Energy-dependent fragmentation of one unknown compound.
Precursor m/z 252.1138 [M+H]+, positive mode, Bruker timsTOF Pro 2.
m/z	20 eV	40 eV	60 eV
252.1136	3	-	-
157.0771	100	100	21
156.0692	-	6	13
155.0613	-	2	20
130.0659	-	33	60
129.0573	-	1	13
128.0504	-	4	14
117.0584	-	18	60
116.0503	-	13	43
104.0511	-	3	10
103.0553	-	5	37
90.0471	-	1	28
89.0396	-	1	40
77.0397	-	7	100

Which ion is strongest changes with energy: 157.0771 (C10H9N2+) at the low end, 77.0397 (C6H5+) at the high end.
Question: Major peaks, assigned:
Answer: 157.0771 C10H9N2+; 156.0692 C10H8N2+; 155.0613 C10H7N2+; 128.0504 C9H6N+; 77.0397 C6H5+
Question: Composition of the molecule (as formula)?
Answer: C15H13N3O
Question: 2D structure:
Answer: O=c1ccccn1Cc1ccn(-c2ccccc2)n1
